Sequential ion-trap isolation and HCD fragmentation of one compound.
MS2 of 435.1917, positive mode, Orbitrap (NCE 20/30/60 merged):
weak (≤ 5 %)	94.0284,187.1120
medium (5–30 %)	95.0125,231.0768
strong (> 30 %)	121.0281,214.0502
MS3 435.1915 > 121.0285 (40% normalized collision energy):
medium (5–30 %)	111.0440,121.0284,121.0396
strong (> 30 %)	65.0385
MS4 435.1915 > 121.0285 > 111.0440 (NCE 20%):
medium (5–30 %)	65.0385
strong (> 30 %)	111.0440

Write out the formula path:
C25H27N2O5+ -(C18H22N2O3)-> C7H5O2+
Question: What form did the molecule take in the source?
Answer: [M+H]+
Question: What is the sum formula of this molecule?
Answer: C25H26N2O5
Question: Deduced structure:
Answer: COc1ccc(C2(CNC(=O)c3ccc(NC(=O)c4ccco4)cc3)CCOCC2)cc1
Question: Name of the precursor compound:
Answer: JW 55
